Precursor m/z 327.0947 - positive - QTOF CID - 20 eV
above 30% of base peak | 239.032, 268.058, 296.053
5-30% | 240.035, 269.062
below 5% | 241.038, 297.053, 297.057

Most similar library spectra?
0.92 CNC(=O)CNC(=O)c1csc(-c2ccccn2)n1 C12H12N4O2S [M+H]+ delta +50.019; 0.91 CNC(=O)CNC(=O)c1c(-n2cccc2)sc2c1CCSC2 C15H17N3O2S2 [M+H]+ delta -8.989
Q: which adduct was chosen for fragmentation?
[M+H]+
Exact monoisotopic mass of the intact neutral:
326.0878
Determine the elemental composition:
C15H13F3N2O3
Major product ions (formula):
296.053 C14H9F3NO3+, 268.058 C13H9F3NO2+, 239.032 C12H6F3O2+
Which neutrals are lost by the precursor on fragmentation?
CH5N (methylamine) to 296.053
What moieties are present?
amide; benzene ring; furan; trifluoromethyl
Elucidated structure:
CNC(=O)CNC(=O)c1ccc(-c2cccc(C(F)(F)F)c2)o1
